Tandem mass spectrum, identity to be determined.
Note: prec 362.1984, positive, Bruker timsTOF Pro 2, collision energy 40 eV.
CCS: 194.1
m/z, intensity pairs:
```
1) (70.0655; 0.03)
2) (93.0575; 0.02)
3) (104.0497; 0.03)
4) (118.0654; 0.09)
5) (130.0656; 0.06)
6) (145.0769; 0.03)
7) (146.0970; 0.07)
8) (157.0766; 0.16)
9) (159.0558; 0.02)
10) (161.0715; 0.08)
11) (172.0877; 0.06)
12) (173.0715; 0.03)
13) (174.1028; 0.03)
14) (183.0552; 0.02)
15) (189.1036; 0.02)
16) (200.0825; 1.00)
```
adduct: [M+H]+
neutral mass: 361.1903
diagnostic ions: 70.0655 = pyrrolinium (proline/pyrrolidine immonium)
formula: C21H23N5O
groups: aniline nitrogen, urea, benzene ring, pyrrolidine, pyrazole
smiles: Cc1c(NC(=O)N2CCC(Nc3ccccc3)C2)cnn1-c1ccccc1
